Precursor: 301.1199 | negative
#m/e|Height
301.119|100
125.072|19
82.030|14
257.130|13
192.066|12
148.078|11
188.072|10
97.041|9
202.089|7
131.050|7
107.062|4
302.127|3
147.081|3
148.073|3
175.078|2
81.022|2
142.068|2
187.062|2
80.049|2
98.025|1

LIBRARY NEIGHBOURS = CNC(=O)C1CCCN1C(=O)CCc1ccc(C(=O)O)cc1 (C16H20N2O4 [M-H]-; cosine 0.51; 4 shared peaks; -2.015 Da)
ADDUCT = [M-H]-
FORMULA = C16H18N2O4
NEUTRAL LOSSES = CO2 (carbon dioxide) to 257.130
SMILES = CCc1cc(CNC(=O)CCc2ccc(C(=O)O)cc2)on1
NAME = 4-(2-{[(3-ethyl-1,2-oxazol-5-yl)methyl]carbamoyl}ethyl)benzoic acid
INSTRUMENT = Bruker timsTOF Pro 2
COLLISION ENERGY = stepped 20/40/60 eV
CCS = 175.1
